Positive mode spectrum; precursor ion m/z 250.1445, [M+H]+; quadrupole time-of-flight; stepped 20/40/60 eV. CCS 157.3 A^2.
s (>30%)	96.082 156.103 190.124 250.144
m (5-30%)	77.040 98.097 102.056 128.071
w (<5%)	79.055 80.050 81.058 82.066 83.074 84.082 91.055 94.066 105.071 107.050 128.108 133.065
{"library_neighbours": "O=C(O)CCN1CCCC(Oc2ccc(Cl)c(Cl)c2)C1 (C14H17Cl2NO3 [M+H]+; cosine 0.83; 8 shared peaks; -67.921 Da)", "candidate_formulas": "C14H19NO3 (+2.9 ppm), C12H21F2NS (+3.8 ppm), C12H16FN5 (-7.0 ppm), C7H16FN7O2 (+9.1 ppm); 8 CHNOPSFCl formulas within 10 ppm", "formula": "C14H19NO3", "smiles": "COC(=O)CN1CCCC1COc1ccccc1"}
